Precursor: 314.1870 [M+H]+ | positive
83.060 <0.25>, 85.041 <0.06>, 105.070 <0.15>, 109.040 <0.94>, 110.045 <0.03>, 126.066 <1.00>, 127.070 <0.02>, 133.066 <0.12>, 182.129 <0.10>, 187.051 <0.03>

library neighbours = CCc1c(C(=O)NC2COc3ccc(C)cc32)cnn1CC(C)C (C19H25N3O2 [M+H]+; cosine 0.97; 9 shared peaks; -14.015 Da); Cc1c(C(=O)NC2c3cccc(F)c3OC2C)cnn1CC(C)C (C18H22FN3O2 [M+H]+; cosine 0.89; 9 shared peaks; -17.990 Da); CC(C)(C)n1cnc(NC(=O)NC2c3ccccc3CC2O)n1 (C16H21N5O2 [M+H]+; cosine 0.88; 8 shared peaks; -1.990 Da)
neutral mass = 313.1790
candidate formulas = C18H23N3O2 (+2.2 ppm), C17H28ClNO2 (-3.6 ppm), C15H27ClF3N (+4.2 ppm), C10H27N5O4S (+4.3 ppm), C10H28ClN7S (-5.8 ppm); 25 CHNOPSFCl formulas within 10 ppm
formula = C18H23N3O2
fragments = 126.066 C5H8N3O+; 109.040 C5H5N2O+; 83.060 C4H7N2+
smiles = Cc1ccc2c(c1)C(NC(=O)c1cnn(CC(C)C)c1C)CO2
instrument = Bruker timsTOF Pro 2
collision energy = 40 eV
ccs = 186.2
